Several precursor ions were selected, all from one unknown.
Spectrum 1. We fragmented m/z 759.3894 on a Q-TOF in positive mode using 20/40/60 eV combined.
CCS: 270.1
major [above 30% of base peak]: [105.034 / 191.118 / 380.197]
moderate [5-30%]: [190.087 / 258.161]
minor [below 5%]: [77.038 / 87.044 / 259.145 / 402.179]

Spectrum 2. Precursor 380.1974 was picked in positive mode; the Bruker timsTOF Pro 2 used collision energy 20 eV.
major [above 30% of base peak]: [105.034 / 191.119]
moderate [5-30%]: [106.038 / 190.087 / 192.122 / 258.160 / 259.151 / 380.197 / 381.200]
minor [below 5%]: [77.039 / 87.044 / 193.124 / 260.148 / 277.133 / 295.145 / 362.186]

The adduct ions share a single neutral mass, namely 379.1911 from 759.3894 as [2M+H]+, 379.1901 from 380.1974 as [M+H]+.
Give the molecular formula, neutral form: C22H25N3O3. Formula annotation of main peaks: from the [M+H]+ precursor, 258.160 C15H20N3O+; 191.119 C11H15N2O+; 190.087 C11H12NO2+; 105.034 C7H5O+. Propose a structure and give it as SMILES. Cc1cc(NC(=O)CCCNC(=O)c2ccccc2)ccc1N1CCCC1=O.
